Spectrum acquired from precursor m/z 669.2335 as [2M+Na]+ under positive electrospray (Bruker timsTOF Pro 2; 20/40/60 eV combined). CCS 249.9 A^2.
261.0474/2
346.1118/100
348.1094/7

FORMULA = C14H18FN5OS
PRECURSOR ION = C28H36F2N10NaO2S2+
